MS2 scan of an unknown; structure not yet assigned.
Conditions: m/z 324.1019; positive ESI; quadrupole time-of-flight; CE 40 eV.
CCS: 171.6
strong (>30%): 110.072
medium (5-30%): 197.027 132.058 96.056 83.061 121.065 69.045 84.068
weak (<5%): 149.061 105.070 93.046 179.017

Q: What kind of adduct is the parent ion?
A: [M+H]+
Q: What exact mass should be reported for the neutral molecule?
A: 323.0940
Q: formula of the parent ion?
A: C14H18N3O4S+
Q: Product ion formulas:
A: 197.027 C9H9O3S+, 149.061 C9H9O2+, 132.058 C4H10N3S+, 121.065 C8H9O+, 110.072 C5H8N3+, 96.056 C4H6N3+, 83.061 C4H7N2+, 69.045 C3H5N2+
Q: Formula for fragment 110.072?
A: C5H8N3+
Q: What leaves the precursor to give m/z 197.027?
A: C5H9N3O
Q: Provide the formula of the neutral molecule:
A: C14H17N3O4S
Q: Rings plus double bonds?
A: 8
Q: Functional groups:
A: carboxylic acid; sulfonamide; benzene ring; pyrazole
Q: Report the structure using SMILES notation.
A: CCc1ccc(S(=O)(=O)N(C)c2cnn(C)c2)cc1C(=O)O
